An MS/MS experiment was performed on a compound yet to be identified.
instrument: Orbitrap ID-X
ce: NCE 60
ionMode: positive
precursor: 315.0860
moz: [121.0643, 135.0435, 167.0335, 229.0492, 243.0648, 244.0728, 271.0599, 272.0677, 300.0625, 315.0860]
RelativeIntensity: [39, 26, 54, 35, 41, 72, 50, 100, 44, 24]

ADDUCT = [M+H]+
FRAGMENTS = 300.0625 C16H12O6+; 272.0677 C15H12O5+; 271.0599 C15H11O5+; 243.0648 C14H11O4+; 167.0335 C8H7O4+; 135.0435 C8H7O2+
FORMULA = C17H14O6
CLASS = Flavonoids
NAME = Kaempferol-7,4'-dimethyl ether
SMILES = COc1ccc(-c2oc3cc(OC)cc(O)c3c(=O)c2O)cc1
